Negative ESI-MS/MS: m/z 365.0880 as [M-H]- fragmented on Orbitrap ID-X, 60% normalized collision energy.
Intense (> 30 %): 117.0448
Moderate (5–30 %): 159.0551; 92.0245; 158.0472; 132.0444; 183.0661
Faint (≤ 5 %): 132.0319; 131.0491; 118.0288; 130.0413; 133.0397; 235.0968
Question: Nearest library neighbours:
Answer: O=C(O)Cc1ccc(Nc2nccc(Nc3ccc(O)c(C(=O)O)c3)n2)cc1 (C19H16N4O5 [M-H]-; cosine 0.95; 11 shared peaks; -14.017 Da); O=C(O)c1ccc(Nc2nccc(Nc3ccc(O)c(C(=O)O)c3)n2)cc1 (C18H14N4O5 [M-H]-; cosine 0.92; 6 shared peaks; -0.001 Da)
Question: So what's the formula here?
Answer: C18H14N4O5
Question: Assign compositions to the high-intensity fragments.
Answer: 118.0288 C7H4NO-, 92.0245 C4H2N3-
Question: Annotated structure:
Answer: c1c(Nc2ccnc(Nc3cccc(C(=O)O)c3)n2)ccc(O)c1C(=O)O
